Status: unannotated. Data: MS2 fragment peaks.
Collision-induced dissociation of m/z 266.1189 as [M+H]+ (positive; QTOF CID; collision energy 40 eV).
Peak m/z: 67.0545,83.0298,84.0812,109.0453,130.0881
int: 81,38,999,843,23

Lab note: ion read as [M+H]+, so M = 266.1189 - 1.0073 = 265.1116 Da.
Of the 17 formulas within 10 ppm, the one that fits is C14H16FNO3 (+0.8 ppm, RDBE 7).
Going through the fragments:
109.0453 C7H6F+, loss of C7H11NO3; fluorobenzyl
84.0812 C5H10N+, loss of C9H7FO3
67.0545 C5H7+, loss of C9H10FNO3
Result: 1-[2-(4-fluorophenyl)acetamido]cyclopentane-1-carboxylic acid | C14H16FNO3 | O=C(Cc1ccc(F)cc1)NC1(C(=O)O)CCCC1
